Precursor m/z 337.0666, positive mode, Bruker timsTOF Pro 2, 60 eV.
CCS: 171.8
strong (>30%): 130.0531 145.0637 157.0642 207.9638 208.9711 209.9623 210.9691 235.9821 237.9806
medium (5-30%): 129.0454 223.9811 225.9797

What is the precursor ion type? [M+H]+. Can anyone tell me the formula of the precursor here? C14H18BrN4O+. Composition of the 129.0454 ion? C8H5N2+. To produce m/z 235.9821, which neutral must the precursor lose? C5H11NO. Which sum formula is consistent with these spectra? C14H17BrN4O. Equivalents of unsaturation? 8. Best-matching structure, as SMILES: CNC(=O)C(C)(C)CNc1ccnc2cc(Br)cnc12.
